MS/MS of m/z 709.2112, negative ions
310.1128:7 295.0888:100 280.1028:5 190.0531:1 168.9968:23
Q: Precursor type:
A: [2M-H]-
Q: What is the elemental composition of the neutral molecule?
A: C16H21NO6S
Q: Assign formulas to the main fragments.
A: 310.1128 C15H20NO4S-; 168.9968 C7H5O3S-
Q: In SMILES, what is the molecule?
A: COc1ccc(S(=O)(=O)N2CCOC3CCCC32)cc1CC(=O)O
Q: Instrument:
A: Bruker timsTOF Pro 2
Q: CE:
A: 60 eV
Q: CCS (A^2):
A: 246.8
